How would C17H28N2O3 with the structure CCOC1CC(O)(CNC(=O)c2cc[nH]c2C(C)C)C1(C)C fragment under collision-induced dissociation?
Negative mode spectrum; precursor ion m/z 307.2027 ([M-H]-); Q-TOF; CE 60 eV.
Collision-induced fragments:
mass = 92.051 108.082 117.046 118.054 131.061 133.078
rel_int = 12 100 10 7 4 11
ann = [C6H6N-] [C7H10N-] [C7H5N2-] [C7H6N2-] [C8H7N2-] [C8H9N2-]
CCS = 185.9
